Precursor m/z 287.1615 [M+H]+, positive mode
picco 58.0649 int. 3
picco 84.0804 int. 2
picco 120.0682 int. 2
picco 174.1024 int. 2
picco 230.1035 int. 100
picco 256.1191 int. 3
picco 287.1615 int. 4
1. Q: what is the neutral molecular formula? C14H18N6O
2. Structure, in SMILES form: CN1CCN(c2cc(C(=O)Nc3cn[nH]c3)ccn2)CC1
3. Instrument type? Orbitrap ID-X
4. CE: NCE 30%
